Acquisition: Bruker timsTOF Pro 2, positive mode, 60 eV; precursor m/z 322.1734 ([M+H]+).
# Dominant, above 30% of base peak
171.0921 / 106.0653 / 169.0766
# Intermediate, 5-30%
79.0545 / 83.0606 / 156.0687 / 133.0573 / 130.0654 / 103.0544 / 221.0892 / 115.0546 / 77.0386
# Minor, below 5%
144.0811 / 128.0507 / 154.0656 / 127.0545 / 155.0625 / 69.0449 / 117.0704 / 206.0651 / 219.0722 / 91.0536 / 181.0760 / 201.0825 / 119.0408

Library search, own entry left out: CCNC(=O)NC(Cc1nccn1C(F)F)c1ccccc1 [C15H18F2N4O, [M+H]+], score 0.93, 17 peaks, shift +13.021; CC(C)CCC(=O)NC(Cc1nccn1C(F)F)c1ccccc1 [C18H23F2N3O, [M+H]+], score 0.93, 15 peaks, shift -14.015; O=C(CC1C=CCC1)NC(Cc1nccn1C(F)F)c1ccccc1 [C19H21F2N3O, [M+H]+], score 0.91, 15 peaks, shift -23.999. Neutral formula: C17H21F2N3O. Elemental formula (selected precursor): C17H22F2N3O+. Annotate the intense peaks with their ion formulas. 171.0921 C11H11N2+; 169.0766 C11H9N2+; 106.0653 C7H8N+. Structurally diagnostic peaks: 77.0386 = phenyl. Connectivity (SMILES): CCCCC(=O)NC(Cc1nccn1C(F)F)c1ccccc1.
